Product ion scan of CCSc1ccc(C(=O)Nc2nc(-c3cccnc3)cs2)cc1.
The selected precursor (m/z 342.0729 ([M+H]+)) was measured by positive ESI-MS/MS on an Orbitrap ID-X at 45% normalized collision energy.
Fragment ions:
major (> 30 %):
137.005 [C7H5OS+]; 342.072 [C17H16N3OS2+]
moderate (5–30 %):
135.998 [C7H4OS+]; 165.037 [C9H9OS+]; 177.035 [C8H7N3S+]; 179.027; 313.034 [C15H11N3OS2+]; 314.042 [C15H12N3OS2+]
